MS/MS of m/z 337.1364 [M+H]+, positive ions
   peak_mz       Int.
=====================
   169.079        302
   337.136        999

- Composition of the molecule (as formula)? C20H20N2OS
- Main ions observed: 169.079 C8H13N2S+
- Top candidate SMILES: CC1CCc2nc(NC(=O)Cc3cccc4ccccc34)sc2C1
- Instrument: Orbitrap ID-X
- Collision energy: NCE 20
